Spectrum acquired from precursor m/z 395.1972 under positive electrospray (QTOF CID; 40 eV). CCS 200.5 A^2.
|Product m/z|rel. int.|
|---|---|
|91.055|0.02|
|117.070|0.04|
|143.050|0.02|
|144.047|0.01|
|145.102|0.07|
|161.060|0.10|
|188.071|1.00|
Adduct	[M+H]+
Formula	C23H26N2O4
Precursor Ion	C23H27N2O4+
Name	N-(4-hydroxy-2-phenylpentyl)-2-(5-methyl-1,3-dioxo-2,3-dihydro-1H-isoindol-2-yl)propanamide
Smiles	C(NC(=O)C(C)N1C(=O)c2ccc(C)cc2C1=O)C(CC(C)O)c1ccccc1
